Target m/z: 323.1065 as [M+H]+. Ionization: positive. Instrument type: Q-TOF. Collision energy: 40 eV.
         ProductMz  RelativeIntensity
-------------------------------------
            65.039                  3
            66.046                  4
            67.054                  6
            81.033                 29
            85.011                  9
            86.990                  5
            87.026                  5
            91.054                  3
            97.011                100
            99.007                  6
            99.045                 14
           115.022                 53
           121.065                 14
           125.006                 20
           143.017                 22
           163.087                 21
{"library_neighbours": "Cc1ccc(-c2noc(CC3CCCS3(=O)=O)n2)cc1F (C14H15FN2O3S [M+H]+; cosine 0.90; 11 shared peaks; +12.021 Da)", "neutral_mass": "322.0987", "candidate_formulas": "C15H18N2O4S (+1.5 ppm), C18H15ClN4 (+2.2 ppm), C13H21ClFN2O2P (-6.5 ppm), C12H20Cl2N4O2 (+9.0 ppm); 68 CHNOPSFCl formulas within 10 ppm", "formula": "C15H18N2O4S", "fragments": "163.087 C9H11N2O+, 121.065 C8H9O+, 115.022 C5H7OS+, 85.011 C4H5S+, 67.054 C5H7+", "name": "2-{[3-(3-methoxy-5-methylphenyl)-1,2,4-oxadiazol-5-yl]methyl}-1lambda6-thiolane-1,1-dione", "smiles": "COc1cc(C)cc(-c2noc(CC3CCCS3(=O)=O)n2)c1"}
